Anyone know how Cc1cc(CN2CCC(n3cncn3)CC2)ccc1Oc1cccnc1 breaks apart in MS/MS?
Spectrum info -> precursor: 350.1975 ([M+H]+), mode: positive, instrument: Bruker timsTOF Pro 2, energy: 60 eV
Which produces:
large, above 30% of base peak at m/z 78.0345 198.0918 121.0652.
medium, 5-30% at m/z 91.0549 154.0660 155.0734 170.0964 130.0657 119.0497 128.0627 168.0813.
small, below 5% at m/z 143.0730 183.0678 169.0885 131.0730 142.0662.
Collision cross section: 192.1
